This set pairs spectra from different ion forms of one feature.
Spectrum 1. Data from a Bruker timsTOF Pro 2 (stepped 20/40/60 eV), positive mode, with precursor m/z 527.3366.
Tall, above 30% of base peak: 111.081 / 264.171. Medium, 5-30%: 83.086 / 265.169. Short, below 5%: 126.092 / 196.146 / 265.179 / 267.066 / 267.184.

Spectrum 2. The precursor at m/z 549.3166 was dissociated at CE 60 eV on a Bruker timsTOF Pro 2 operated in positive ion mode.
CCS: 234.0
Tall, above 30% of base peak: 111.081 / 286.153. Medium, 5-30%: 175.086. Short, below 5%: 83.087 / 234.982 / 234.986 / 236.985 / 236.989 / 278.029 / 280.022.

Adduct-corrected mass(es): 263.1647 from 527.3366 as [2M+H]+; 263.1637 from 549.3166 as [2M+Na]+.
Formula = C14H21N3O2
Fragments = from the [2M+Na]+ precursor, 286.153 C14H21N3NaO2+; 111.081 C7H11O+
Smiles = CCCC1(C(=O)N(C)Cc2noc(C3CC3)n2)CC1
Name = N-[(5-cyclopropyl-1,2,4-oxadiazol-3-yl)methyl]-N-methyl-1-propylcyclopropane-1-carboxamide
